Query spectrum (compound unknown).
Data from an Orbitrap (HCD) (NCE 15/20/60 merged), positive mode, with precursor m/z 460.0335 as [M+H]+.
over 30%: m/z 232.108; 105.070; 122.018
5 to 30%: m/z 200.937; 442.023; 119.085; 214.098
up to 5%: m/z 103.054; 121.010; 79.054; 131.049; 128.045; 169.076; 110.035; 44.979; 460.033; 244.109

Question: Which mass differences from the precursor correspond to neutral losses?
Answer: H2O (water) to 442.023
Question: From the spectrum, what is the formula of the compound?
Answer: C20H18BrN3O3S
Question: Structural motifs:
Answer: carboxylic acid; amide; thioether; benzene ring; pyrazole; aryl bromide
Question: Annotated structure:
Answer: O=C(CSc1ccc(Br)cc1)Nc1cn(CCc2ccccc2)nc1C(=O)O
